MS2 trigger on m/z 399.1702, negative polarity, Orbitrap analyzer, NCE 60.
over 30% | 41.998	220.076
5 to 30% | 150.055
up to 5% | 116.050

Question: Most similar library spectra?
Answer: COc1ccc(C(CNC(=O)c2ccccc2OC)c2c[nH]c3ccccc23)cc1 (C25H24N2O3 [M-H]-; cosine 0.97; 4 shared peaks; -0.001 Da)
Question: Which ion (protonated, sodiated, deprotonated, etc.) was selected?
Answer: [M-H]-
Question: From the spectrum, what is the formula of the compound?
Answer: C25H24N2O3
Question: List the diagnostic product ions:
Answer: 41.998 = cyanate
Question: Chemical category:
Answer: Organoheterocyclic compounds > Indoles and derivatives
Question: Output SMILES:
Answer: COc1ccc(C(CNC(=O)c2cccc(OC)c2)c2c[nH]c3ccccc23)cc1
